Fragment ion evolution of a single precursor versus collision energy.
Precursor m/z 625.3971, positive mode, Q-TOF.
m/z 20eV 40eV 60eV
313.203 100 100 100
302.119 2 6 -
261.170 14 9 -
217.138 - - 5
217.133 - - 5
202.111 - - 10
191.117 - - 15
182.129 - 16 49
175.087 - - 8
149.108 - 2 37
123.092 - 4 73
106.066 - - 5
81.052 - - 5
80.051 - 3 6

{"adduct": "[2M+H]+", "fragments": "313.203 C18H25N4O+; 191.117 C11H15N2O+; 182.129 C9H16N3O+; 149.108 C9H13N2+; 123.092 C7H11N2+", "formula": "C18H24N4O", "smiles": "Cc1n[nH]c(C)c1C(C)CC(=O)N1CCCC1c1cccnc1"}
